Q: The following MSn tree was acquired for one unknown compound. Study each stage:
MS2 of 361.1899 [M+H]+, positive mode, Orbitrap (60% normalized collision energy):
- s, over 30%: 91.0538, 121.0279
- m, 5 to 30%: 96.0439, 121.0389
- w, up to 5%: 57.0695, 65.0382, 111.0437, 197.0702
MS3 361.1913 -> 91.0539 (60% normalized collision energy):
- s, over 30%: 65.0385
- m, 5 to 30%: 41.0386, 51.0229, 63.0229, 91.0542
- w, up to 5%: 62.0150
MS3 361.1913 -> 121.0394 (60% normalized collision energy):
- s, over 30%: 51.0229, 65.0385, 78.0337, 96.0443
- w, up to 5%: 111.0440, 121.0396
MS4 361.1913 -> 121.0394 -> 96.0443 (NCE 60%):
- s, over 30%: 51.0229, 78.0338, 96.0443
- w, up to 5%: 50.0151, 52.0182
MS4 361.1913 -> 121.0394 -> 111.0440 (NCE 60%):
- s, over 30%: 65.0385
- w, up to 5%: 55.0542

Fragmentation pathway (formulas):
C23H25N2O2+ -(C16H18N2O2)-> C7H7+
C23H25N2O2+ -(C17H20O)-> C6H5N2O+
- Elemental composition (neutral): C23H24N2O2
- Tentative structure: C(c1ccccc1)N(C(=O)c1ccc(OCC(C)C)cc1)c1ccccn1
